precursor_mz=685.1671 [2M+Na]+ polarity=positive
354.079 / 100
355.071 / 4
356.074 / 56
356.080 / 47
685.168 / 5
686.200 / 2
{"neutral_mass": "331.0895", "formula": "C13H22BrN3O2", "fragments": "354.079 C13H22BrN3NaO2+", "instrument": "Bruker timsTOF Pro 2", "collision_energy": "20 eV", "ccs": "234.3"}
